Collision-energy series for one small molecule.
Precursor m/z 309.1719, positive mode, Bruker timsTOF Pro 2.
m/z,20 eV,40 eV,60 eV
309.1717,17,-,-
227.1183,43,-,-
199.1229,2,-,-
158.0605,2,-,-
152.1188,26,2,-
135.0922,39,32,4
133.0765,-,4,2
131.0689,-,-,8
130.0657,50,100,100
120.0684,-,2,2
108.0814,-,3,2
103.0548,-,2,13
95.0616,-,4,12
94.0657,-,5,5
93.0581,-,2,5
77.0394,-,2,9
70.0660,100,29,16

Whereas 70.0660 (C4H8N+) is the most intense fragment under gentle conditions, 130.0657 (C9H8N+) prevails under harsh ones.
Adduct	[M+H]+
Formula	C18H20N4O
Smiles	Cn1cc(C2CCCN2C(=O)Cc2c[nH]c3ccccc23)cn1
